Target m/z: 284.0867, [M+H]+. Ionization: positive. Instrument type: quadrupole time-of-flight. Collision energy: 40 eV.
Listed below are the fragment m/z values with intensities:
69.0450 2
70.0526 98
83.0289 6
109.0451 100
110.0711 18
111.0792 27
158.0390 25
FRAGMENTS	110.0711 C5H8N3+; 109.0451 C7H6F+
FORMULA	C12H14FN3O2S
SMILES	Cc1n[nH]c(C)c1NS(=O)(=O)Cc1ccc(F)cc1
NAME	N-(3,5-dimethyl-1H-pyrazol-4-yl)-1-(4-fluorophenyl)methanesulfonamide
